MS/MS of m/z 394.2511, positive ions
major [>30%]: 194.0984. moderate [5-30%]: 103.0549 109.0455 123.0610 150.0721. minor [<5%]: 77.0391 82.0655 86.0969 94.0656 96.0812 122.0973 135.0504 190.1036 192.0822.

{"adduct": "[M+H]+", "neutral_mass": "393.2428", "candidate_formulas": "C16H36ClN7S (-0.8 ppm), C21H32FN3O3 (+2.7 ppm), C19H34F3N3S (+3.2 ppm), C17H31N9S (+3.8 ppm), C29H31N (-4.6 ppm); 37 CHNOPSFCl formulas within 10 ppm", "formula": "C21H32FN3O3", "smiles": "CC(C)N1CCC(O)(CNC(=O)C(c2ccccc2F)N2CCOCC2)CC1", "instrument": "Bruker timsTOF Pro 2", "collision_energy": "60 eV", "ccs": "196.6"}
